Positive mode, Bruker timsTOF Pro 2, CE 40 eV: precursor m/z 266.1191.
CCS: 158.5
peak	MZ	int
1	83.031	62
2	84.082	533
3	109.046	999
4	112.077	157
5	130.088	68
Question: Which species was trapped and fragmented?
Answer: [M+H]+
Question: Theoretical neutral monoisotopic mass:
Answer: 265.1114
Question: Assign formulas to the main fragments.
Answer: 130.088 C6H12NO2+; 112.077 C6H10NO+; 109.046 C7H6F+; 84.082 C5H10N+
Question: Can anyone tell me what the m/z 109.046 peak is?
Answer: C7H6F+
Question: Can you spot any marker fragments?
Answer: 109.046 = fluorobenzyl
Question: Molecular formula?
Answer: C14H16FNO3
Question: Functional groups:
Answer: carboxylic acid; amide; benzene ring; pyrrolidine; aryl fluoride
Question: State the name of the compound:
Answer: 1-[2-(3-fluorophenyl)acetyl]-3-methylpyrrolidine-3-carboxylic acid
Question: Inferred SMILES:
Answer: CC1(C(=O)O)CCN(C(=O)Cc2cccc(F)c2)C1
